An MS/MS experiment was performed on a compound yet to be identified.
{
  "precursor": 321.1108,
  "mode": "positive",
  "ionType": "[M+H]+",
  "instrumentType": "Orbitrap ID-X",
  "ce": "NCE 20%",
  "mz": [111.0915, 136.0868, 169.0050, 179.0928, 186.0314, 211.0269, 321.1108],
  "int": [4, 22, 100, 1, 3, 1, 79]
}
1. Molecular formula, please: C15H17ClN4O2
2. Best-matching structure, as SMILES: CCn1ncc(C=NNC(=O)c2cc(Cl)ccc2OC)c1C
